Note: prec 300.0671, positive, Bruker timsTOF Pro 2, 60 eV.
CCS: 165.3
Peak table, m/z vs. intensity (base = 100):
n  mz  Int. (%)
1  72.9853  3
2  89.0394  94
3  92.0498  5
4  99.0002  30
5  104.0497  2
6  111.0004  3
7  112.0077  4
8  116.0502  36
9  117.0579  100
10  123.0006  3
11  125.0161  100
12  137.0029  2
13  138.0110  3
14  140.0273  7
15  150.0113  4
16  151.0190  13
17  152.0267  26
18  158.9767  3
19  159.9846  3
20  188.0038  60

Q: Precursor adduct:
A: [M+H]+
Q: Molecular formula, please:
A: C13H15Cl2N3O
Q: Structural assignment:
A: Cc1ccc(Cl)c(NCc2nc(C(C)C)no2)c1Cl
